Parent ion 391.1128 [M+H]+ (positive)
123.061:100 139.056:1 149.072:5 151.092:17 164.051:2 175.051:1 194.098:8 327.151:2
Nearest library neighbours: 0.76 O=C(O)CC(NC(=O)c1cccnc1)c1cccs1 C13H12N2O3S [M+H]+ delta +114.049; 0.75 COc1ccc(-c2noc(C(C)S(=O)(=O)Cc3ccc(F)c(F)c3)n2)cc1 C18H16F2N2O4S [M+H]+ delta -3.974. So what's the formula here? C19H19FN2O4S. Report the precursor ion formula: C19H20FN2O4S+. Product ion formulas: 123.061 C8H8F+. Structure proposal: COc1ccc(-c2noc(C(C)S(=O)(=O)Cc3ccc(F)cc3C)n2)cc1. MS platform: Bruker timsTOF Pro 2. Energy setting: 20 eV. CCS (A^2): 181.2.
